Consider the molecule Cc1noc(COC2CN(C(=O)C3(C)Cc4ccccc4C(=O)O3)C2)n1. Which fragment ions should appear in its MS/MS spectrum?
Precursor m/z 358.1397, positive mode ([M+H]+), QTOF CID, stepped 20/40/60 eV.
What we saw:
    95.061;0.05
    105.071;0.06
    115.055;0.20
    117.071;0.12
    133.029;0.06
    133.066;0.19
    143.050;0.25
    145.066;0.20
    161.061;0.33
    189.056;0.11
    340.130;0.08
    358.141;1.00
